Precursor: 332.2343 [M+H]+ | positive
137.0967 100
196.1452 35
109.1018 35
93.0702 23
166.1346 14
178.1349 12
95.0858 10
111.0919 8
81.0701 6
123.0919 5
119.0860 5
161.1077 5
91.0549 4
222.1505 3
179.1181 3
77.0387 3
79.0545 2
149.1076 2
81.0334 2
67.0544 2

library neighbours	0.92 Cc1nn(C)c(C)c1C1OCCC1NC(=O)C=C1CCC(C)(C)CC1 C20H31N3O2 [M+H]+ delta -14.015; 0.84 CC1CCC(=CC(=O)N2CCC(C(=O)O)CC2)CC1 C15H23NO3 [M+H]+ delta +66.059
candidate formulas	C19H29N3O2 (+3.2 ppm), C9H27F2N9O2 (+4.4 ppm), C14H30ClN7 (+5.7 ppm), C14H29F4N3O (+7.1 ppm), C12H26FN9O (+7.8 ppm); 13 CHNOPSFCl formulas within 10 ppm
formula	C19H29N3O2
smiles	Cc1nn(C)c(C)c1C1OCCC1NC(=O)C=C1CCC(C)CC1
name	2-(4-methylcyclohexylidene)-N-[(2R,3S)-2-(1,3,5-trimethyl-1H-pyrazol-4-yl)oxolan-3-yl]acetamide
instrument	Bruker timsTOF Pro 2
collision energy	40 eV
